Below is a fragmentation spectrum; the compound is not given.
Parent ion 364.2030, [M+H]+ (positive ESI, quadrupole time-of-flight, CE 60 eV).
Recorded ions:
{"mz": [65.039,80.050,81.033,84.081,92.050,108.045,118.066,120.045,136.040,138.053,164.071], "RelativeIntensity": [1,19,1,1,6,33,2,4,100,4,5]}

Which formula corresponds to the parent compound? C22H25N3O2
What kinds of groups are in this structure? amide; benzene ring; pyridine; indole; piperidine
Canonical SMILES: C(C)Oc1nc(C)ccc1C(=O)N1CCC(c2c[nH]c3ccccc23)CC1
